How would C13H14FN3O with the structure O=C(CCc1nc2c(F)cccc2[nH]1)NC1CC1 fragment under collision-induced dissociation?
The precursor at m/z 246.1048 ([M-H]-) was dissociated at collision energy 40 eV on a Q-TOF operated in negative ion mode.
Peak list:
above 30% of base peak: 161.0522 [C9H6FN2-]. 5-30%: 135.0366 [C7H4FN2-] 148.0452 [C8H5FN2-] 189.0469 [C10H6FN2O-]. below 5%: 141.0455 [C9H5N2-] 163.0665 [C9H8FN2-].
Collision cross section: 154.5
